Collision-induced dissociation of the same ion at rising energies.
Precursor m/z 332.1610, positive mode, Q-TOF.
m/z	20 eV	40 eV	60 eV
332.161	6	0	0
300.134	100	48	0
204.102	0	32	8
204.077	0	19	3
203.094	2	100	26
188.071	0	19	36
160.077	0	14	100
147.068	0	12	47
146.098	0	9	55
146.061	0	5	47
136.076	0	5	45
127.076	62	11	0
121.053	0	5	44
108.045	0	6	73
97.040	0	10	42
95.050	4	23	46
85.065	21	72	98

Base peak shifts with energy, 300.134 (C16H18N3O3+) first, then 160.077 (C10H10NO+) at the top of the ramp.
Question: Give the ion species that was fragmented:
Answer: [M+H]+
Question: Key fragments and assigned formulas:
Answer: 300.134 C16H18N3O3+; 204.102 C12H14NO2+; 204.077 C10H10N3O2+; 203.094 C12H13NO2+; 188.071 C11H10NO2+; 160.077 C10H10NO+; 147.068 C9H9NO+; 146.098 C10H12N+
Question: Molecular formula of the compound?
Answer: C17H21N3O4
Question: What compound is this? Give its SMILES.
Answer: COCCC1(C(=O)Nc2ccc(OCc3noc(C)n3)cc2)CC1
